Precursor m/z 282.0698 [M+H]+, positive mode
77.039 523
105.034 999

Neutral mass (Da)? 281.0623
Formula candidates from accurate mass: C15H11N3OS (+0.9 ppm), C12H9F2N3O3 (+4.7 ppm), C20H8FN (-5.5 ppm); 40 CHNOPSFCl formulas within 10 ppm
What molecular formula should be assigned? C15H11N3OS
Proposed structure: O=C(Nc1nc(-c2ccccc2)ns1)c1ccccc1
Instrument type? Bruker timsTOF Pro 2
Energy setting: 40 eV
CCS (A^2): 161.8
